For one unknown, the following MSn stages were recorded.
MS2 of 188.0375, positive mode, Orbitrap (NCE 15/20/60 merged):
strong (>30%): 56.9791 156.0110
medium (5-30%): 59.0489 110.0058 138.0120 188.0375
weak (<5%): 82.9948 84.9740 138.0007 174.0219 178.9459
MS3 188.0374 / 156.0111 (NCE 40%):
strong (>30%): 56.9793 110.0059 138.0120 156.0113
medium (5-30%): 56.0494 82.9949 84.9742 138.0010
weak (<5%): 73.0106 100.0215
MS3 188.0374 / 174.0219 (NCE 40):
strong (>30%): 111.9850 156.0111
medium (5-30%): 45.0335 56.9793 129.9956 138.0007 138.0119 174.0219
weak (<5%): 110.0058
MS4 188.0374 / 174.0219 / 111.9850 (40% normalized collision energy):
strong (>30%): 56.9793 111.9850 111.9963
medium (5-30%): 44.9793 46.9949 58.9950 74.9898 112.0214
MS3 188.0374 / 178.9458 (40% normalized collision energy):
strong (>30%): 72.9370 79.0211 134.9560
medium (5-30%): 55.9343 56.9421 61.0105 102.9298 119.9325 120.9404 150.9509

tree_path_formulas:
C7H10NO3S+, minus CH4O gives C6H6NO2S+
C7H10NO3S+, minus CH2 gives C6H8NO3S+, minus C2H6O2 gives C4H2NOS+
Question: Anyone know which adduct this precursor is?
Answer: [M+H]+
Question: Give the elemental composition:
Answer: C7H9NO3S
Question: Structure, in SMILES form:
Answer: s1cc(C(=O)O)nc1C(C)OC
